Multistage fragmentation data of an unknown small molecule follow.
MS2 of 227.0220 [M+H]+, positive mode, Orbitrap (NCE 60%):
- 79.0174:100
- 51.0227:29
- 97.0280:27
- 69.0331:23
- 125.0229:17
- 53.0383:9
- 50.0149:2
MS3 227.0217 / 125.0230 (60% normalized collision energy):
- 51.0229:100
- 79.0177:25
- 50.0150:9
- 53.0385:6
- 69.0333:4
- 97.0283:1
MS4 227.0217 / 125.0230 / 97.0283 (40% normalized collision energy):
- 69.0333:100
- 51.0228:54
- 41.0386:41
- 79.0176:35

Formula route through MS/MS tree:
C9H8ClN2O3+, minus C3H3ClN2 gives C6H5O3+, minus CO gives C5H5O2+
Question: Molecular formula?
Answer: C9H7ClN2O3
Question: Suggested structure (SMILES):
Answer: O=C(O)c1ccc(Cn2cc(Cl)cn2)o1
